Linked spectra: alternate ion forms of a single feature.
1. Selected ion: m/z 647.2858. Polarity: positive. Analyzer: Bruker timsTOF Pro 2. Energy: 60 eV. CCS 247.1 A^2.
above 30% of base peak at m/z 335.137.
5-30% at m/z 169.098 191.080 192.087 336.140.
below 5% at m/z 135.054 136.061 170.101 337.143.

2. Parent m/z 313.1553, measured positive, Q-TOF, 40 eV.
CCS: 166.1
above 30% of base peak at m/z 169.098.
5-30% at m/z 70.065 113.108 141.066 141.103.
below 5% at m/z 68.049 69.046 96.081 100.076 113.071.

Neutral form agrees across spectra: 312.1483 from 647.2858 as [2M+Na]+; 312.1480 from 313.1553 as [M+H]+.
{"formula": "C18H20N2O3", "fragments": "from the [M+H]+ precursor, 169.098 C8H13N2O2+, 141.103 C7H13N2O+, 141.066 C6H9N2O2+, 113.108 C6H13N2+, 70.065 C4H8N+", "smiles": "CCN1CCN(CCOc2ccc3ccccc3c2)C(=O)C1=O"}
